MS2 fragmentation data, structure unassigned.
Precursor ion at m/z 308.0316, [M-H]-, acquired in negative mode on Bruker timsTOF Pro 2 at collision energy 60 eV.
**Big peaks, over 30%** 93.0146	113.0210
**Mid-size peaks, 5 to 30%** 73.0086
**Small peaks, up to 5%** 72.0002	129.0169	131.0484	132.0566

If [M-H]- is correct, the neutral compound is 308.0316 + 1.0073 = 309.0389 Da.
Of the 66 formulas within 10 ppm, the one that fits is C13H9F2N3O2S (+1.7 ppm, RDBE 10).
Consistent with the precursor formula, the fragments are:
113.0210 C6H3F2-, loss of C7H5N3O2S
93.0146 C6H2F-, loss of C7H6FN3O2S
73.0086 C6H-, loss of C7H7F2N3O2S
What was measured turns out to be O=S(=O)(Nc1cccc2[nH]cnc12)c1cc(F)cc(F)c1, i.e. C13H9F2N3O2S.
